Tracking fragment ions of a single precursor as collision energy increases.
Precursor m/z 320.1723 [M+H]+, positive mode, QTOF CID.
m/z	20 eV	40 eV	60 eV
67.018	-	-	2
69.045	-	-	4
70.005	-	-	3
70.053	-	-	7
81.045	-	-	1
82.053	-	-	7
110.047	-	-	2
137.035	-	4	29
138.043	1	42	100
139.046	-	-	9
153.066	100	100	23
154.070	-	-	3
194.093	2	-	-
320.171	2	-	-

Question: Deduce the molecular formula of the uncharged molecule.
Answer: C15H21N5O3
Question: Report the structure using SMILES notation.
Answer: COc1c(C(=O)N2CCCC(c3nc(C)no3)C2)c(C)nn1C
